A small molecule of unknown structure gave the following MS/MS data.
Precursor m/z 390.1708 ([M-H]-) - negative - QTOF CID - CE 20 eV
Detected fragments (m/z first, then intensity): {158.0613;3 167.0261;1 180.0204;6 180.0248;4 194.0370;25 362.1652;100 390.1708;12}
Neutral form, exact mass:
391.1775
Best-matching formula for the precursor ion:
C19H25ClN5O2-
Best-fit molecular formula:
C19H26ClN5O2
Groups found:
amide, methoxy, tertiary amine, benzene ring, piperidine, aryl chloride
Name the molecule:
2-[4-(2-chloro-5-methoxyphenyl)-1H-1,2,3-triazol-1-yl]-N-[1-(propan-2-yl)piperidin-4-yl]acetamide
What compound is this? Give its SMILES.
C(C)(C)N1CCC(NC(=O)Cn2cc(-c3cc(OC)ccc3Cl)nn2)CC1
